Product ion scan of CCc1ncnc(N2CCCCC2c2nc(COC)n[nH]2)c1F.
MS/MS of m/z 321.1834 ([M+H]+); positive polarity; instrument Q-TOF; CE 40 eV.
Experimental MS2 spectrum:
> 30 %: 142.0781 [C6H9FN3+],148.0878,154.0781 [C7H9FN3+],194.1096 [C10H13FN3+],208.1251 [C11H15FN3+],235.1361,321.1841 [C15H22FN6O+] | 5–30 %: 77.0395,79.0551,120.0813,125.0519 [C6H6FN2+],133.0640,178.0783 [C9H9FN3+],180.0938 [C9H11FN3+],192.0940 [C10H11FN3+],215.1297,220.1254,241.1455,261.1520,301.1777 [C15H21N6O+]
CCS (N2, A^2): 177.7
